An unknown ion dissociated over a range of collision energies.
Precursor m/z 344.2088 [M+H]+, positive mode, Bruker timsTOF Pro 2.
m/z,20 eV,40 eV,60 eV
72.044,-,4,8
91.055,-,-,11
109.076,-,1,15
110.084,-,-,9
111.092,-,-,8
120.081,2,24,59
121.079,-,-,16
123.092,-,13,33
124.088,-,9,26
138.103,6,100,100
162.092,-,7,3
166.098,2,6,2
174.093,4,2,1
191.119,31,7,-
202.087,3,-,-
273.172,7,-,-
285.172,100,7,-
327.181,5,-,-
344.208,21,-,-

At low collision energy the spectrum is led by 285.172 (C16H21N4O+); at high energy, 138.103 (C7H12N3+) takes over.
Which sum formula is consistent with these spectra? C18H25N5O2
Which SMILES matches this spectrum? Cc1cccc(N(CCC(N)=O)CC(=O)Nc2c(C)nn(C)c2C)c1
